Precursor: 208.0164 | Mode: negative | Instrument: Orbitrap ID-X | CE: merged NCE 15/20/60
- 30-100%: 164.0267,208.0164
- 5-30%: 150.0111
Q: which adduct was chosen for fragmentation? [M-H]-. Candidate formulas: C8H4FN3O3 (0.0 ppm), C6H6F3N3S (+1.1 ppm), C10H8ClNO2 (-3.3 ppm); 5 CHNOPSFCl formulas within 5 ppm. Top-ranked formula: C10H8ClNO2. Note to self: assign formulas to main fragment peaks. 164.0267 C9H7ClN-, 150.0111 C8H5ClN-. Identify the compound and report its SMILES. O=C(O)Cn1ccc2ccc(Cl)cc21. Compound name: (6-chloro-1H-indol-1-yl)acetic acid.
